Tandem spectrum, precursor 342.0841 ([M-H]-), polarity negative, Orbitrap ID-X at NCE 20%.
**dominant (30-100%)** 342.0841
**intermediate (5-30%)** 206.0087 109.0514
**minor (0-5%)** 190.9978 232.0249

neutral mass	343.0915
formula	C13H15F2N5O2S
fragments	206.0087 C7H6F2NO2S-, 190.9978 C7H5F2O2S-, 109.0514 C4H5N4-
smiles	O=S(=O)(c1cccc(C(F)F)c1)N1CCN(c2ncn[nH]2)CC1
